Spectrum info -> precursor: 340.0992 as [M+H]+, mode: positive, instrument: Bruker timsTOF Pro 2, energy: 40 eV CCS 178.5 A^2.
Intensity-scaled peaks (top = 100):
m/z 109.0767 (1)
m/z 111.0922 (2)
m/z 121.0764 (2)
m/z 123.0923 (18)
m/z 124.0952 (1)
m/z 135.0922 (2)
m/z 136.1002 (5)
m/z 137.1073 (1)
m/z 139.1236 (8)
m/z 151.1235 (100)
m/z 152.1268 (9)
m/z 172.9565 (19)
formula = C16H19Cl2N3O
smiles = CCc1nn(C)c(CC)c1CNC(=O)c1c(Cl)cccc1Cl
name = 2,6-dichloro-N-[(3,5-diethyl-1-methyl-1H-pyrazol-4-yl)methyl]benzamide
